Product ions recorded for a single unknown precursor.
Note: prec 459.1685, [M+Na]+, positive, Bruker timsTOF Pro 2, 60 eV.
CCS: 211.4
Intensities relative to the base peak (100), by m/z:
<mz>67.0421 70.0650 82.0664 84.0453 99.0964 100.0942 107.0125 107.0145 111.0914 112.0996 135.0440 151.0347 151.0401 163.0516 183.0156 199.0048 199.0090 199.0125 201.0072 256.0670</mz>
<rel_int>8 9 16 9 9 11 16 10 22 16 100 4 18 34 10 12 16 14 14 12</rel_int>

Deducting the [M+Na]+ adduct from the precursor gives 459.1685 - 22.9892 = 436.1793 Da.
Neutral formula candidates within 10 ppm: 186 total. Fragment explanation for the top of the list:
C21H24N8OS -0.2 ppm, 94%
C15H23F3N8O4 -0.4 ppm, 94%
C20H25F5N2O3 +1.7 ppm, 94%
C20H28N4O5S +2.8 ppm, 94%
The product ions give C20H28N4O5S and C21H24N8OS the same support; formula: C20H28N4O5S (+2.8 ppm, RDBE 9).
Key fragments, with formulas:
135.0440 C8H7O2+, loss of C12H21N4NaO3S
112.0996 C6H12N2+, loss of C14H16N2NaO5S
111.0914 C6H11N2+, loss of C14H17N2NaO5S
107.0125 C6H3O2+, loss of C14H25N4NaO3S
82.0664 C5H8N+, loss of C15H20N3NaO5S
70.0650 C4H8N+, loss of C16H20N3NaO5S
67.0421 C4H5N+, loss of C16H23N3NaO5S
Everything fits CC(C)(C)c1nc(CN2CCCN(S(=O)(=O)c3ccc4c(c3)OCCO4)CC2)no1, a C20H28N4O5S molecule.
